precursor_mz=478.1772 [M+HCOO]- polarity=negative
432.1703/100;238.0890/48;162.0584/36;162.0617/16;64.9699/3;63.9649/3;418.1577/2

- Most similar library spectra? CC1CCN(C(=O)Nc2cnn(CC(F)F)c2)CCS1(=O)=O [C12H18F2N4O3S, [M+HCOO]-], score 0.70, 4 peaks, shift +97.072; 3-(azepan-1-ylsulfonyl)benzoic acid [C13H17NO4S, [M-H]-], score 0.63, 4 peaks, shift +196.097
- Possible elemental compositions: C16H30ClF2N3O6 (-0.3 ppm), C20H27N5O4S (+1.4 ppm), C25H24FN3O3 (-2.7 ppm); 152 CHNOPSFCl formulas within 10 ppm
- What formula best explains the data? C20H27N5O4S
- What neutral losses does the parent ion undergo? CH2O2 (formic acid from the adduct) to 432.1703
- In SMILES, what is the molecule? COc1ccc(S(=O)(=O)N2CCCCCC2)cc1C(=O)NCc1nnc2n1CCC2
- Which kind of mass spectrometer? Bruker timsTOF Pro 2
- Which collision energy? 20/40/60 eV combined
- Collision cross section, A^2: 206.4
